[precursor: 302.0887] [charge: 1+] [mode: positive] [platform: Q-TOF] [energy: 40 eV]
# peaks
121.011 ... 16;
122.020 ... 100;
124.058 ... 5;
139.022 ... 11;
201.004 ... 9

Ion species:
[M+H]+
Monoisotopic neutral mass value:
301.0806
Candidate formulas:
C13H19NO3S2 (+2.6 ppm), C8H12ClN9O2 (+3.9 ppm), C11H16N3O5P (-4.4 ppm), C8H11F4N5O3 (+5.4 ppm), C12H22Cl2FNS (-6.6 ppm); 39 CHNOPSFCl formulas within 10 ppm
Proposed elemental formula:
C13H19NO3S2
Give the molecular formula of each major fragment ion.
139.022 C7H7OS+; 122.020 C7H6S+; 121.011 C7H5S+
Q: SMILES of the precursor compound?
CC(C)CNC(=O)CSc1ccc(S(C)(=O)=O)cc1
Which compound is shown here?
2-[(4-methanesulfonylphenyl)sulfanyl]-N-(2-methylpropyl)acetamide
